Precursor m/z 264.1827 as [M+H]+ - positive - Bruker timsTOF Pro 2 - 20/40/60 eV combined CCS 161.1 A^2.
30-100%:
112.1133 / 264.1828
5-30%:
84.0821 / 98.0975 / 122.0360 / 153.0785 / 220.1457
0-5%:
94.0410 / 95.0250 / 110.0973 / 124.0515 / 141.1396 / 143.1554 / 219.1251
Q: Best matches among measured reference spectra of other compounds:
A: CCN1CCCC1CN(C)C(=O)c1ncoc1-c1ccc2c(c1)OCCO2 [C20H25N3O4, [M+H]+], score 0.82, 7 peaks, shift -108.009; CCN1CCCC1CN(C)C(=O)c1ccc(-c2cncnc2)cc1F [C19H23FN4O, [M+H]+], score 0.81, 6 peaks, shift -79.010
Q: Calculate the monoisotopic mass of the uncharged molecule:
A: 263.1746
Q: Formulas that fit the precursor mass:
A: C10H22FN5O2 (-1.3 ppm), C13H21N5O (+3.1 ppm), C11H26N3O2P (-3.2 ppm), C12H25NO5 (+8.2 ppm); 7 CHNOPSFCl formulas within 10 ppm
Q: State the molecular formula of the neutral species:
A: C13H21N5O
Q: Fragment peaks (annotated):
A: 122.0360 C5H4N3O+, 112.1133 C7H14N+, 84.0821 C5H10N+
Q: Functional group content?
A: amide, tertiary amine, pyrrolidine, pyrimidine
Q: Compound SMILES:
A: CCN1CCCC1CN(C)C(=O)c1cncnc1N
